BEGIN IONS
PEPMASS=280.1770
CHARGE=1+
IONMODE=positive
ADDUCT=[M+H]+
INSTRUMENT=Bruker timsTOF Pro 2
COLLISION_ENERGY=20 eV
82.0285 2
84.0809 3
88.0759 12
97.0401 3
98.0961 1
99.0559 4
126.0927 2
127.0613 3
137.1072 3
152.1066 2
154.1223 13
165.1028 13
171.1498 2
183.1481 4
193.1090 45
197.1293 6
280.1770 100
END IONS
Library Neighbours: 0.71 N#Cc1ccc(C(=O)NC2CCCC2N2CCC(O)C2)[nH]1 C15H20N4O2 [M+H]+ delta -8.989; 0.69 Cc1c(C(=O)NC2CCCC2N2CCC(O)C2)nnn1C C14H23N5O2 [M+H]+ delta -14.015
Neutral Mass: 279.1695
Candidate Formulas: C13H21N5O2 (+0.7 ppm), C8H22ClN9 (+3.8 ppm), C11H20F3N5 (+9.5 ppm); 8 CHNOPSFCl formulas within 10 ppm
Formula: C13H21N5O2
Precursor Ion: C13H22N5O2+
Groups: amide; alcohol; tertiary amine; pyrrolidine
Smiles: Cn1nncc1C(=O)NC1CCCC1N1CCC(O)C1
Name: N-[(1R,2S)-2-(3-hydroxypyrrolidin-1-yl)cyclopentyl]-1-methyl-1H-1,2,3-triazole-5-carboxamide
